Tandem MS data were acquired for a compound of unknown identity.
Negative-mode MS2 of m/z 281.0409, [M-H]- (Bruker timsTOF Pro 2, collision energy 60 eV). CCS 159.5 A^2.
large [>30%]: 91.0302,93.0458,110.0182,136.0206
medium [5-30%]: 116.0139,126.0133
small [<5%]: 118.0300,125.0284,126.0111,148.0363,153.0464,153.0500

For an [M-H]- ion, the uncharged species has mass 281.0409 + 1.0073 = 282.0482 Da.
Considering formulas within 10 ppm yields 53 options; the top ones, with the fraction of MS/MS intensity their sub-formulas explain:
C12H9ClF2N4 -0.7 ppm, 98%
C7H6F4N6O2 -2.3 ppm, 99%
C12H11FN2O3S +2.6 ppm, 100%
C8H10F3N4O2P -4.1 ppm, 100%
C15H10N2O2S +6.7 ppm, 100%
Coverage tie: C12H11FN2O3S and C15H10N2O2S. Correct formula C12H11FN2O3S, mass error +2.6 ppm, RDBE 8.
Interpreting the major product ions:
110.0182 C6H3FO-, loss of C6H7N2O2S
93.0458 C5H5N2-, loss of C7H5FO3S
91.0302 C5H3N2-, loss of C7H7FO3S
Fragment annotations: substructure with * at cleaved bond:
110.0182 *Oc1cc(*)ccc1F
93.0458 *Nc1ccccn1
91.0302 *Nc1ccccn1
The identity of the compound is COc1cc(S(=O)(=O)Nc2ccccn2)ccc1F, formula C12H11FN2O3S.
